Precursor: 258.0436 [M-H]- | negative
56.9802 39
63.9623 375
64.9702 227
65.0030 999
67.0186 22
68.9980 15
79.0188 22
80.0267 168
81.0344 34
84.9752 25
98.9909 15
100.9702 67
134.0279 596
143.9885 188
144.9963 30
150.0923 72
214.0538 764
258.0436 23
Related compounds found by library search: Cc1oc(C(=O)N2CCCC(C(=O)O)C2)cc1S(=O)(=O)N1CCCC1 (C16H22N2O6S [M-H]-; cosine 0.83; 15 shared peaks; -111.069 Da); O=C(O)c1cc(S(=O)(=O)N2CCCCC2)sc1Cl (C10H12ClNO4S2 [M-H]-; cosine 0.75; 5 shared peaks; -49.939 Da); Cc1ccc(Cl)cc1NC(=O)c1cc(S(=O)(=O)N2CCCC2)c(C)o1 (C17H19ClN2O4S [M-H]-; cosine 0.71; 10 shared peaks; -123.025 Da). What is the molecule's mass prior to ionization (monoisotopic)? 259.0514. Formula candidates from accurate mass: C13H10ClN3O (-1.4 ppm), C10H13NO5S (-2.2 ppm), C11H14FNOS2 (+3.1 ppm); 12 CHNOPSFCl formulas within 5 ppm. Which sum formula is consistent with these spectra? C10H13NO5S. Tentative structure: Cc1oc(C(=O)O)cc1S(=O)(=O)N1CCCC1. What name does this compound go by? 5-methyl-4-(pyrrolidine-1-sulfonyl)furan-2-carboxylic acid. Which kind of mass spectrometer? Orbitrap ID-X, MSn scans merged into one pseudo-MS2. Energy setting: NCE 15/20/40/60 merged.
